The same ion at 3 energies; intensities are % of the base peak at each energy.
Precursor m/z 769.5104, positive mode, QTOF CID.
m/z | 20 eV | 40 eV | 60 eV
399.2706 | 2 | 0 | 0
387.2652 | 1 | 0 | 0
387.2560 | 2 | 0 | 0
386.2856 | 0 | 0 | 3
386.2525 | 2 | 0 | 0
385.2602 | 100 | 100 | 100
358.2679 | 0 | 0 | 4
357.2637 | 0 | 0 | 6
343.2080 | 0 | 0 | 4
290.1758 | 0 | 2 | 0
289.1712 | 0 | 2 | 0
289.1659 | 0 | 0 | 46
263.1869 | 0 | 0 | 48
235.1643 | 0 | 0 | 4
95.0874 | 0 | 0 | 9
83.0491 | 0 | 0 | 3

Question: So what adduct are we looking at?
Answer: [2M+H]+
Question: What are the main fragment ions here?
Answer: 385.2602 C22H33N4O2+, 289.1659 C15H21N4O2+, 263.1869 C14H23N4O+
Question: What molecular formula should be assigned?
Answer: C22H32N4O2
Question: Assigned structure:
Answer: Cn1cncc1C1CN(C(=O)C(C2CC2)C2CC2)CC1CNC(=O)C1(C)CC1
